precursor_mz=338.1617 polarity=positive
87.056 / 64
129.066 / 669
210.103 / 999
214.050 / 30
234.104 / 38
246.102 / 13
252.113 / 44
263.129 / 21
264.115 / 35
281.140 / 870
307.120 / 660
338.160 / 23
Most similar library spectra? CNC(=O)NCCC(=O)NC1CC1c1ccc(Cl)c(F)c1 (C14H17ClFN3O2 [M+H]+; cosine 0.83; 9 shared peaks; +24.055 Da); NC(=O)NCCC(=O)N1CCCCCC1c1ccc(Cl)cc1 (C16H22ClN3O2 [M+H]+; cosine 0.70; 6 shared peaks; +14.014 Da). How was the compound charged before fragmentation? [M+H]+. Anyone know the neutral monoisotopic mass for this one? 337.1539. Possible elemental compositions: C13H22F3N5S (-1.1 ppm), C18H19N5O2 (+1.6 ppm), C10H24ClN9S (-5.8 ppm), C15H23N5O2S (-8.4 ppm); 38 CHNOPSFCl formulas within 10 ppm. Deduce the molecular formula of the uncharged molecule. C18H19N5O2. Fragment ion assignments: 307.120 C17H15N4O2+, 281.140 C16H17N4O+, 264.115 C16H14N3O+, 252.113 C15H14N3O+, 234.104 C15H12N3+, 210.103 C13H12N3+, 129.066 C5H9N2O2+, 87.056 C3H7N2O+. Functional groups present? amide, urea, benzene ring, pyrazole. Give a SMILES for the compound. CNC(=O)NCCC(=O)Nc1ccc(-n2ncc3ccccc32)cc1. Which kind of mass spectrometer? Bruker timsTOF Pro 2. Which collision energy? 20 eV. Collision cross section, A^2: 190.8.
